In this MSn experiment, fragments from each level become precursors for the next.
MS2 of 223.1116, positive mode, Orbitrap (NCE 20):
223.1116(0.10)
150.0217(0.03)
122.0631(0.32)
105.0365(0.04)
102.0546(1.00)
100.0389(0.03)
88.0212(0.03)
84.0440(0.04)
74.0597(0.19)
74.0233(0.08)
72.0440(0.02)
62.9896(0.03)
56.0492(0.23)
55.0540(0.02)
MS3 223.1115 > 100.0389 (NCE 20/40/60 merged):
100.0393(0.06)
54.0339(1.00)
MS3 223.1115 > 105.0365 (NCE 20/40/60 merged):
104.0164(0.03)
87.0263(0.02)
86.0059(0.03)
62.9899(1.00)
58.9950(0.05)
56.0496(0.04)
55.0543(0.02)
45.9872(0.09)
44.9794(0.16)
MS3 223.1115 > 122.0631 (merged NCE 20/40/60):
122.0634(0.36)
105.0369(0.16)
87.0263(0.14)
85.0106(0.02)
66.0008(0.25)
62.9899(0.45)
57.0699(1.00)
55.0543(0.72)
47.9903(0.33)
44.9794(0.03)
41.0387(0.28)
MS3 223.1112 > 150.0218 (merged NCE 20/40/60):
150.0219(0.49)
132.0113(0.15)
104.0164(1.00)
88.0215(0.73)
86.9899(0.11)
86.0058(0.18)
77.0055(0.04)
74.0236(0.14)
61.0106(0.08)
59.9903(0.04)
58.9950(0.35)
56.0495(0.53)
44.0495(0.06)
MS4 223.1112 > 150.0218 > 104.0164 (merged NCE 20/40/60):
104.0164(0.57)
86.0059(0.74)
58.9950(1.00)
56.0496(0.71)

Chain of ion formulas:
C8H19N2O3S+ -(C4H13NOS)-> C4H6NO2+
C8H19N2O3S+ -(C4H10N2O2)-> C4H9OS+
C8H19N2O3S+ -(C4H7NO2)-> C4H12NOS+
C8H19N2O3S+ -(C4H11N)-> C4H8NO3S+ -(CH2O2)-> C3H6NOS+
- Ion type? [M+H]+
- Top-ranked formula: C8H18N2O3S
- What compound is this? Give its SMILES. CCCCS(=N)(=O)CCC(N)C(=O)O
